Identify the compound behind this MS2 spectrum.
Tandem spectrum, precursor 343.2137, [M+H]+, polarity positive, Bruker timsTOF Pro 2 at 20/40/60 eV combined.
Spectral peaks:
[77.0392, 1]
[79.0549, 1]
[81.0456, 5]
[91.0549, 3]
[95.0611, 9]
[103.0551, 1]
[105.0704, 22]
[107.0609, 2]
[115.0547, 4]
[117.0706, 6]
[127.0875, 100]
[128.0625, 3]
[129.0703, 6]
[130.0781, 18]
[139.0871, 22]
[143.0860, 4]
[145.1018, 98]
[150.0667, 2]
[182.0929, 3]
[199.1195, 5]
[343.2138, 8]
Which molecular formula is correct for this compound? C19H26N4O2. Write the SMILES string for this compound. COCCn1cc(CNC(=O)NC2c3cc(C)ccc3CC2C)cn1.
